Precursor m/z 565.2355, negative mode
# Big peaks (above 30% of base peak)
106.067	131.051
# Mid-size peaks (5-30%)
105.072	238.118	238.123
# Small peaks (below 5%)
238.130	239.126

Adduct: [2M-H]-. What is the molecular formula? C17H17NO3. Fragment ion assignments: 238.123 C16H16NO-; 131.051 C9H7O-; 106.067 C7H8N-; 105.072 C8H9-. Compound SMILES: Cc1ccc(CC(=O)Nc2cccc(CC(=O)O)c2)cc1. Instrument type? Bruker timsTOF Pro 2. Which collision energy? 60 eV. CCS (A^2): 225.2.
